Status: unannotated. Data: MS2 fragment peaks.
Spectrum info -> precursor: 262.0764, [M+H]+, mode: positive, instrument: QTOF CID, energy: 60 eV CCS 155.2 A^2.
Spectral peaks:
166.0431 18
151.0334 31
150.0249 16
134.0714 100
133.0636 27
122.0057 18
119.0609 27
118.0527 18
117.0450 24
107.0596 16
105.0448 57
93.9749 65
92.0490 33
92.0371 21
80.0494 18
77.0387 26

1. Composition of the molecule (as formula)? C11H11N5OS
2. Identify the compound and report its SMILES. Cc1nc(CSc2nnc(C)c(C)c2C#N)no1
3. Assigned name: 5,6-dimethyl-3-{[(5-methyl-1,2,4-oxadiazol-3-yl)methyl]sulfanyl}pyridazine-4-carbonitrile
